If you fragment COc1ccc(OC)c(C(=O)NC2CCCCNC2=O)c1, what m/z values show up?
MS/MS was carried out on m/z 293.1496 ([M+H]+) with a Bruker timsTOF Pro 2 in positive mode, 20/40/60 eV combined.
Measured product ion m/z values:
165.056 999 C9H9O3+
122.037 119 C7H6O2+
77.039 80 C6H5+
150.033 72
293.150 68 C15H21N2O4+
107.014 67 C6H3O2+
107.050 58 C7H7O+
92.026 42 C6H4O+
79.018 32 C5H3O+
94.042 25 C6H6O+
275.139 23 C15H19N2O3+
109.066 23 C7H9O+
Collision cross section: 167.4
